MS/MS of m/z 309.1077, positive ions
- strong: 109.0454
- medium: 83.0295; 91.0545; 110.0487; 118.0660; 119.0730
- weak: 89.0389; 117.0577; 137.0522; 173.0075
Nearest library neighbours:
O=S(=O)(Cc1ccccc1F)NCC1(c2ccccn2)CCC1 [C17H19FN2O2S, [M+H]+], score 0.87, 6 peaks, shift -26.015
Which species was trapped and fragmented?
[M+H]+
Possible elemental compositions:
C14H16N2O6 (-1.3 ppm), C15H17FN2O2S (+3.1 ppm), C7H13F5N6O2 (-5.2 ppm), C12H15F3N2O4 (+6.6 ppm), C10H17F5N2OS (+7.3 ppm); 55 CHNOPSFCl formulas within 10 ppm
Assigned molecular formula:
C15H17FN2O2S
Label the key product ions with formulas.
119.0730 C8H9N+; 109.0454 C7H6F+; 91.0545 C7H7+
SMILES:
Cc1c(F)cccc1S(=O)(=O)NCC(N)c1ccccc1
Which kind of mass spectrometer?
Bruker timsTOF Pro 2
Which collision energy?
40 eV
CCS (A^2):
172.7
